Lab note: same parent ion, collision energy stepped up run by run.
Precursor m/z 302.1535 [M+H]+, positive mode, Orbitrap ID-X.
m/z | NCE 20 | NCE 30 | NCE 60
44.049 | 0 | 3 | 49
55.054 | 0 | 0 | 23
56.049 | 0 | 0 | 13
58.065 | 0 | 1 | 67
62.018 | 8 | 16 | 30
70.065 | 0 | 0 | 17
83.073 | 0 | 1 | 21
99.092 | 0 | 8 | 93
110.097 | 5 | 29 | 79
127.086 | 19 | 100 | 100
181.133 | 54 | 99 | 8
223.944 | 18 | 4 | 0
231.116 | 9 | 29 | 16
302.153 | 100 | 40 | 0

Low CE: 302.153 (C13H24N3O3S+) most intense. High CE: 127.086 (C6H11N2O+) most intense.
Chemical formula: C13H23N3O3S. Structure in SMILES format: O=S(=O)(NC1CCN(C2CCN(C)C2=O)CC1)C1CC1.
